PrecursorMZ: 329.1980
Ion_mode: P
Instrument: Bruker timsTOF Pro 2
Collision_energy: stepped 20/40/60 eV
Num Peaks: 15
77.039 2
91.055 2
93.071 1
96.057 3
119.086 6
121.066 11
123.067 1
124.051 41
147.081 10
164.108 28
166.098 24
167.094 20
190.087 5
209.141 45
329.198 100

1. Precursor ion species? [M+H]+
2. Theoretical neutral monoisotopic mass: 328.1899
3. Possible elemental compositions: C13H27F3N4S (-0.4 ppm), C18H24N4O2 (+2.4 ppm), C23H24N2 (-9.8 ppm); 30 CHNOPSFCl formulas within 10 ppm
4. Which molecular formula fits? C18H24N4O2
5. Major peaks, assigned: 209.141 C10H17N4O+, 164.108 C10H14NO+, 124.051 C5H6N3O+
6. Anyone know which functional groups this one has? urea; benzene ring; pyrazole
7. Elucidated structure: Cc1ccc2c(c1)CN(C(=O)Nc1cc(C)n(C(C)C)n1)CCO2
8. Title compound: 7-methyl-N-[5-methyl-1-(propan-2-yl)-1H-pyrazol-3-yl]-2,3,4,5-tetrahydro-1,4-benzoxazepine-4-carboxamide
